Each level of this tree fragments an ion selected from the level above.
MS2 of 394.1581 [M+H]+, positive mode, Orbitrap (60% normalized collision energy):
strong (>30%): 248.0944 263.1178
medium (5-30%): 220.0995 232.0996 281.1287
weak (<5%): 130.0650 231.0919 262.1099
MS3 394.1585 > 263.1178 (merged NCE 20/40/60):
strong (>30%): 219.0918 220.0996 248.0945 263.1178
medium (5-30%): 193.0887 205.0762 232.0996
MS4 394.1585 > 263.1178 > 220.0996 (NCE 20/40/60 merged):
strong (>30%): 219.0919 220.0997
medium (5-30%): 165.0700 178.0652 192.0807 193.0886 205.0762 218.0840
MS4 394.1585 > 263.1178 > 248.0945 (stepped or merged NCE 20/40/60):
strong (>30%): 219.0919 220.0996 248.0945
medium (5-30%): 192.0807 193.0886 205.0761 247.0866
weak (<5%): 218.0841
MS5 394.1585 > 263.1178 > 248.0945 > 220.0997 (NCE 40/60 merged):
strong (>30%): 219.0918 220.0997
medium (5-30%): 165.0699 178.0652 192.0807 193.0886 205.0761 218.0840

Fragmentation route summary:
C22H24N3O2S+ -(C5H9NOS)-> C17H15N2O+ -(C2H3O)-> C15H12N2+
C22H24N3O2S+ -(C5H9NOS)-> C17H15N2O+ -(CH3)-> C16H12N2O+ -(CO)-> C15H12N2+
Elemental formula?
C22H23N3O2S
Top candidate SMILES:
c1cc(C)cc2c(Nc3cccc(OC)c3)cc(C(=O)N3CCSCC3)nc12
What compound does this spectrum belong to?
N-(3-METHOXYPHENYL)-6-METHYL-2-(THIOMORPHOLINE-4-CARBONYL)QUINOLIN-4-AMINE
